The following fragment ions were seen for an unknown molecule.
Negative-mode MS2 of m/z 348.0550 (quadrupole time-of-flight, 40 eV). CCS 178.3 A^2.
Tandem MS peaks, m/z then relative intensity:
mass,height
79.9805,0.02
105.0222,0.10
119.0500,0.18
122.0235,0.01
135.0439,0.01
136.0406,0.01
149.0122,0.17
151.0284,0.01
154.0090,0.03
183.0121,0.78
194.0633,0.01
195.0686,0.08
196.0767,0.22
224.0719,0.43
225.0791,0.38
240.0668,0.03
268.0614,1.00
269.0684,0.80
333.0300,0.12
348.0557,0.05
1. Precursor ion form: [M-H]-
2. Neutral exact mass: 349.0620
3. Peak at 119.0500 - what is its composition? C8H7O-
4. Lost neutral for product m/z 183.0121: C8H7NO3
5. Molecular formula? C16H15NO6S
6. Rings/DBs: 10
7. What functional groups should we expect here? carboxylic acid, methoxy, aniline nitrogen, sulfonamide, benzene ring
8. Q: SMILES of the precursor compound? COc1ccc(C(=O)O)cc1NS(=O)(=O)c1ccc2c(c1)COC2
9. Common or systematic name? 3-(1,3-dihydro-2-benzofuran-5-sulfonamido)-4-methoxybenzoic acid
